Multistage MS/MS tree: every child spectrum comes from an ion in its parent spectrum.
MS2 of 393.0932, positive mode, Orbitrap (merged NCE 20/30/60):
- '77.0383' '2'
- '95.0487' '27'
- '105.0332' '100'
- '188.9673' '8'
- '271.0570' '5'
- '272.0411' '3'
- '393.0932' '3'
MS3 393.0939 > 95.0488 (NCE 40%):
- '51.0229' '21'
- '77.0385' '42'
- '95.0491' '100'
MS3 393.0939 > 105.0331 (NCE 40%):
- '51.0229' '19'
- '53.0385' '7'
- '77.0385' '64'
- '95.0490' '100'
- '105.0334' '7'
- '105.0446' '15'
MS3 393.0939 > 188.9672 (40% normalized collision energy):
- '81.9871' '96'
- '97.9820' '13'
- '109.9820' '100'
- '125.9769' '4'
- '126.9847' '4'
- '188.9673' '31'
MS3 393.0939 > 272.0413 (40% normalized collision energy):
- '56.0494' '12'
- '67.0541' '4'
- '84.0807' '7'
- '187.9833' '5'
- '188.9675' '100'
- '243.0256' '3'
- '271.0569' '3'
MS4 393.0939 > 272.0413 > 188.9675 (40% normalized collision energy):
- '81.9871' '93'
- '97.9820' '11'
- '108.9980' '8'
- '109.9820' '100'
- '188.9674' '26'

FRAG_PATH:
C18H21N2O4S2+ -(C12H14N2O3S2)-> C6H7O+
C18H21N2O4S2+ -(C11H16N2O3S2)-> C7H5O+
C18H21N2O4S2+ -(C12H16N2O)-> C6H5O3S2+
C18H21N2O4S2+ -(C7H7NO)-> C11H14NO3S2+ -(C5H9N)-> C6H5O3S2+
{"adduct": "[M+H]+", "formula": "C18H20N2O4S2", "smiles": "CS(=O)(=O)c1csc(C(=O)N2CCC(NC(=O)c3ccccc3)CC2)c1"}
